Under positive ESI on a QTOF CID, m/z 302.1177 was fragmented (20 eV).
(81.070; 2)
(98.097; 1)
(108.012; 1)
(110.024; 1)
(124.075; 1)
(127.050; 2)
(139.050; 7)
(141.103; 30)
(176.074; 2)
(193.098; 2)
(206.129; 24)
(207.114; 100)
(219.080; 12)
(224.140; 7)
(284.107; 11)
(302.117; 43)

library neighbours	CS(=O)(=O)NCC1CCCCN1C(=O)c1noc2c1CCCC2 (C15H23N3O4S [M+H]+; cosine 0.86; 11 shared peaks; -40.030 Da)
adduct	[M+H]+
candidate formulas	C13H15N7S (-1.8 ppm), C10H13F2N7O2 (+1.8 ppm), C12H19N3O4S (+2.6 ppm), C13H20FN3S2 (+7.2 ppm); 41 CHNOPSFCl formulas within 10 ppm
formula	C12H19N3O4S
precursor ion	C12H20N3O4S+
fragments	207.114 C11H15N2O2+, 206.129 C11H16N3O+, 141.103 C7H13N2O+
smiles	Cc1cc(C(=O)N2CCCCC2CNS(C)(=O)=O)no1
